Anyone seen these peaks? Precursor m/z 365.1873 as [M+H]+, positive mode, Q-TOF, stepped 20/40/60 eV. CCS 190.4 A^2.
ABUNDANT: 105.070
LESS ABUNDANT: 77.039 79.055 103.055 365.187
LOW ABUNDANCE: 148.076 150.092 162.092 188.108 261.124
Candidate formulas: C12H25FN8O2S (-1.4 ppm), C22H24N2O3 (+3.7 ppm), C14H25F5N2O3 (+4.1 ppm), C17H22F2N6O (-6.3 ppm); 57 CHNOPSFCl formulas within 10 ppm. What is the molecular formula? C22H24N2O3. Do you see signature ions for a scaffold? 77.039 = phenyl. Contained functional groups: amide; lactam; phenol; benzene ring. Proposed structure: Cc1ccc(CN2C(=O)CCC2C(=O)N2CCc3cc(O)ccc3C2)cc1. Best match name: 5-(6-hydroxy-1,2,3,4-tetrahydroisoquinoline-2-carbonyl)-1-[(4-methylphenyl)methyl]pyrrolidin-2-one.
